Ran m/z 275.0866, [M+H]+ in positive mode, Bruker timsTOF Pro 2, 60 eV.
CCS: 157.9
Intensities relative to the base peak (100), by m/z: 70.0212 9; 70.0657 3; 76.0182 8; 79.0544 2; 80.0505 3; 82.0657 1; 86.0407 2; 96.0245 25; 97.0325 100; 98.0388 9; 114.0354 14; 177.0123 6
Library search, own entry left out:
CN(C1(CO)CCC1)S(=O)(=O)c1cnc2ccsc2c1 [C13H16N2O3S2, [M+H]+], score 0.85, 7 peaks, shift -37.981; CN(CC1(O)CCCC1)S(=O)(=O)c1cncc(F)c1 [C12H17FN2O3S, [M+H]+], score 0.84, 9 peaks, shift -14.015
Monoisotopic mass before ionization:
274.0787
MolecularFormula:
C11H15FN2O3S
Anyone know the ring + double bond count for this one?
5
What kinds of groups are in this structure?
sulfonamide; pyridine; aryl fluoride
Propose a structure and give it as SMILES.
CC(NS(=O)(=O)c1cncc(F)c1)C1CCCO1
